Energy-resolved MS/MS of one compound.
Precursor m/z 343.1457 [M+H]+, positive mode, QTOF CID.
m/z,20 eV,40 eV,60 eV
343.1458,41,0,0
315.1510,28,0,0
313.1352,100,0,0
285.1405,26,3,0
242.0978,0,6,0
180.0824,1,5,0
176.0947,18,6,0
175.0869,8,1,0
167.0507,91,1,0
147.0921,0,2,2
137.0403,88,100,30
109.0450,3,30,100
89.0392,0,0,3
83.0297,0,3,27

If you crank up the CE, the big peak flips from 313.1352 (C18H18FN2O2+) to 109.0450 (C7H6F+).
fragments: 315.1510 C18H20FN2O2+; 313.1352 C18H18FN2O2+; 285.1405 C17H18FN2O+; 176.0947 C10H12N2O+; 167.0507 C9H8FO2+; 137.0403 C8H6FO+; 109.0450 C7H6F+; 83.0297 C5H4F+
formula: C19H19FN2O3
smiles: O=C1NCCN(Cc2cc(F)cc3c2OCOC3)C1c1ccccc1
